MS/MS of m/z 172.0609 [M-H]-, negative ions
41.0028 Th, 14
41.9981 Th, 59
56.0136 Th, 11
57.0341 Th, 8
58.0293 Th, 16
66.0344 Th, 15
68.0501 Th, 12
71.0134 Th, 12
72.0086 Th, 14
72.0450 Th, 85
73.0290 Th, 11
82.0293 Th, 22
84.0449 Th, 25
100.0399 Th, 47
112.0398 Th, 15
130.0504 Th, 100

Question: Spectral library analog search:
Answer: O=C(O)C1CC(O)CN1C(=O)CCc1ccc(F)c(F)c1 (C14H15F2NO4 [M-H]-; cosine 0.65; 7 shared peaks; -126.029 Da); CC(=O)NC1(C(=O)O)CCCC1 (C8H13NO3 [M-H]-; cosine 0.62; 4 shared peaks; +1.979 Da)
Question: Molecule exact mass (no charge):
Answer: 173.0688
Question: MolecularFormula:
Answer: C7H11NO4
Question: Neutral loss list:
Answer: C2H2O (ketene) to 130.0504
Question: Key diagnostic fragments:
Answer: 41.9981 = cyanate
Question: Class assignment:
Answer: Organic acids and derivatives > Carboxylic acids and derivatives > Amino acids, peptides, and analogues
Question: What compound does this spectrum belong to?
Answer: (2R,4S)-1-acetyl-4-hydroxypyrrolidine-2-carboxylic acid
Question: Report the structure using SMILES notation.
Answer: CC(=O)N1CC(O)CC1C(=O)O
Question: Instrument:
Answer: Orbitrap ID-X
Question: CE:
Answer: 60% (normalized)
